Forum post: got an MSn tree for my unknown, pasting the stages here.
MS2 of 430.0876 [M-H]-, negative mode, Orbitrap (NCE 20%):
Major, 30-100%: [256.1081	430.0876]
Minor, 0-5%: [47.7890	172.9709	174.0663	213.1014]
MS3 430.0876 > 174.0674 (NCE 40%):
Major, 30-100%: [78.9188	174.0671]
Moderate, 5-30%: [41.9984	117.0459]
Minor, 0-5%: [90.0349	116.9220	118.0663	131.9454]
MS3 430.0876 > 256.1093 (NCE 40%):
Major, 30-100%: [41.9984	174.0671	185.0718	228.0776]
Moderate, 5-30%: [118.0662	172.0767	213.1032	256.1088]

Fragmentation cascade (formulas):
C19H21BrN5O2- -(C10H13BrN2O)-> C9H8N3O-
C19H21BrN5O2- -(C5H7BrN2)-> C14H14N3O2-
Question: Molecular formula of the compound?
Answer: C19H22BrN5O2
Question: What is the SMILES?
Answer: CC(=NNC(=O)c1c(Br)c(C)nn1C)c1cccc(NC(=O)C2CCC2)c1
